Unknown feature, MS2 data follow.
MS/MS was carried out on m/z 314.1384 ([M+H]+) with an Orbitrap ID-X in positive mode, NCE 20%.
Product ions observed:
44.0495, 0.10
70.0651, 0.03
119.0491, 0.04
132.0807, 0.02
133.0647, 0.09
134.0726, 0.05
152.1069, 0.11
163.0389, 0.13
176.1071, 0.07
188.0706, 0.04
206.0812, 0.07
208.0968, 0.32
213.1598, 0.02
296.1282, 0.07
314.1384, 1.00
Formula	C18H19NO4
Smiles	O=C(O)c1cccc(OCCN2CCOc3ccccc3C2)c1
